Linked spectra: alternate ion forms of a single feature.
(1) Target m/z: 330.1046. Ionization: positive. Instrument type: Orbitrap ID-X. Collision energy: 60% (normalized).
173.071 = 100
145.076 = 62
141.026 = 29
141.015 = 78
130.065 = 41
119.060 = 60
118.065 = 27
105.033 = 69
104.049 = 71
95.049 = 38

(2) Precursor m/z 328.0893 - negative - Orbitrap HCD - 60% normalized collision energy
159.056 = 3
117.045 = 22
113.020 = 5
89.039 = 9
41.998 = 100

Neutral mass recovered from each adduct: 329.0973 from 330.1046 as [M+H]+, 329.0966 from 328.0893 as [M-H]-.
{"formula": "C17H13F2N3O2", "fragments": "from the [M-H]- precursor, 159.056 C9H7N2O-, 117.045 C7H5N2-, 113.020 C6H3F2-, 41.998 CNO-", "smiles": "O=C(NCCc1nnc(-c2ccccc2)o1)c1ccc(F)c(F)c1"}
